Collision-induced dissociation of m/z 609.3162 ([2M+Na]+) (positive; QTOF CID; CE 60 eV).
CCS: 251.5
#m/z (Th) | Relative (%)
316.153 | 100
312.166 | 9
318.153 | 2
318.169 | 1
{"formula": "C16H23NO4"}
